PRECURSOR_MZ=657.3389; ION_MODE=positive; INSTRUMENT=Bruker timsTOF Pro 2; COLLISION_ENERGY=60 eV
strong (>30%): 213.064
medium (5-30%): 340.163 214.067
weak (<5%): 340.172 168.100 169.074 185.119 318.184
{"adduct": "[2M+Na]+", "formula": "C17H23N3O3", "smiles": "Cn1nc(CC(=O)N(CC(=O)O)CC(C)(C)C)c2ccccc21"}
